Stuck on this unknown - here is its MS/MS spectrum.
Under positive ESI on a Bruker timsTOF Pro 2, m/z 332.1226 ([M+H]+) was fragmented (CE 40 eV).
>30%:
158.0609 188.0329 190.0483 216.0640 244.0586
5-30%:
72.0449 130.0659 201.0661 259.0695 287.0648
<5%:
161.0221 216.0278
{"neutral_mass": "331.1144", "precursor_ion": "C14H17F3N3O3+", "fragments": "244.0586 C11H9F3NO2+, 216.0640 C10H9F3NO+, 190.0483 C8H7F3NO+", "formula": "C14H16F3N3O3", "rdbe": "7", "groups": "lactam, urea, benzene ring, trifluoromethyl", "name": "3,3-dimethyl-1-{2-oxo-1-[3-(trifluoromethoxy)phenyl]pyrrolidin-3-yl}urea", "smiles": "CN(C)C(=O)NC1CCN(c2cccc(OC(F)(F)F)c2)C1=O"}
